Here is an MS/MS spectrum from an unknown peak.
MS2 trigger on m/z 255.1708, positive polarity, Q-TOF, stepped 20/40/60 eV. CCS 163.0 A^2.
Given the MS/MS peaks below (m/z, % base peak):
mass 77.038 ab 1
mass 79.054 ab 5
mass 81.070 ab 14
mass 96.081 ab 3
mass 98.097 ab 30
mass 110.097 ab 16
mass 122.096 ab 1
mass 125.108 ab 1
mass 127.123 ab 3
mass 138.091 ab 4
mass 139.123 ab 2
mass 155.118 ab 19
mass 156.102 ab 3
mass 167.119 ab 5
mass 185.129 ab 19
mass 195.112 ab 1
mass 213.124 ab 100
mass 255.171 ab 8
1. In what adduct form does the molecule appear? [M+H]+
2. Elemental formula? C13H22N2O3
3. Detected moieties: amide, lactam, piperazine
4. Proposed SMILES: CC(C)OCC(=O)N1CC(=O)NC2CCCCC21
